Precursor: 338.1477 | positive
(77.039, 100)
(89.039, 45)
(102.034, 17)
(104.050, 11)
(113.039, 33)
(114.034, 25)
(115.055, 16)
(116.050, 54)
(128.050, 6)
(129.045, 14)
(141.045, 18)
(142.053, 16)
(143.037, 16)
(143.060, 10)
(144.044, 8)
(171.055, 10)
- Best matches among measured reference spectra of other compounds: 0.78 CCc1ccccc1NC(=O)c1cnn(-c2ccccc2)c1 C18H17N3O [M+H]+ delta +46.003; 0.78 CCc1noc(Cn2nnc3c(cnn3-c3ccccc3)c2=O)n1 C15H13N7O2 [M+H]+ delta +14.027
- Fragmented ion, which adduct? [M+H]+
- Which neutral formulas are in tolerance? C15H15N9O (+1.4 ppm), C12H16FN9O2 (-2.0 ppm), C15H23F3NO2P (-4.2 ppm); 51 CHNOPSFCl formulas within 10 ppm
- What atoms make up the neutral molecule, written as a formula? C15H15N9O
- Give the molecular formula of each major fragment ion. 77.039 C6H5+
- Diagnostic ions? 77.039 = phenyl
- SMILES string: CCCn1nnnc1Cn1nnc2c(cnn2-c2ccccc2)c1=O
- Instrument: Bruker timsTOF Pro 2
- Which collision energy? 60 eV
- CCS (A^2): 181.1
